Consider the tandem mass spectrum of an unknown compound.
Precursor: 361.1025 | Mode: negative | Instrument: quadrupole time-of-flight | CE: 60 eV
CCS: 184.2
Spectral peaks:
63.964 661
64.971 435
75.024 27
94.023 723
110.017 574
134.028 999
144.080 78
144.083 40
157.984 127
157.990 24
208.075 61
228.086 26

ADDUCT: [M-H]-
PRECURSOR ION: C18H18FN2O3S-
FORMULA: C18H19FN2O3S
GROUPS: amide, sulfonamide, benzene ring, pyrrolidine, aryl fluoride
SMILES: O=C(NCc1ccccc1)c1ccc(F)c(S(=O)(=O)N2CCCC2)c1
NAME: N-benzyl-4-fluoro-3-(pyrrolidine-1-sulfonyl)benzamide
